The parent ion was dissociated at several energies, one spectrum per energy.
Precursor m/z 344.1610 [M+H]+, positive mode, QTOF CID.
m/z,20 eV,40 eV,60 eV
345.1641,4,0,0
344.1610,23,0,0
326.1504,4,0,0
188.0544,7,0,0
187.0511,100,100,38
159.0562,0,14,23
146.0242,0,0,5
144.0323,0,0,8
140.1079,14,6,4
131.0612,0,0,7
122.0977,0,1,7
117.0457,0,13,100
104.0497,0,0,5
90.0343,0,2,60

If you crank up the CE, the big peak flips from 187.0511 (C10H7N2O2+) to 117.0457 (C7H5N2+).
Dominant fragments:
187.0511 C10H7N2O2+; 159.0562 C9H7N2O+; 140.1079 C8H14NO+; 117.0457 C7H5N2+; 90.0343 C6H4N+
Elemental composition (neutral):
C18H21N3O4
Tentative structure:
Cc1nc(-c2cccc(C(=O)N3CCCCC3CCC(=O)O)c2)no1
